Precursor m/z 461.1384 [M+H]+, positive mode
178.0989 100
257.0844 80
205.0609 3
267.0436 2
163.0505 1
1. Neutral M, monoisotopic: 460.1304
2. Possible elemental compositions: C13H23F6N4O5P (+0.2 ppm), C17H27F2O10P (+0.3 ppm), C18H26ClF4N2O3P (+1.2 ppm), C22H24N2O7S (+1.5 ppm), C13H21ClF4N10S (+3.3 ppm); 169 CHNOPSFCl formulas within 5 ppm
3. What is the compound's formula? C22H24N2O7S
4. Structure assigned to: Apremilast
5. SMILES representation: C(C(c1ccc(OC)c(OCC)c1)N1C(=O)c2cccc(NC(C)=O)c2C1=O)S(C)(=O)=O
6. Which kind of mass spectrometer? Orbitrap ID-X
7. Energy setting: NCE 15%
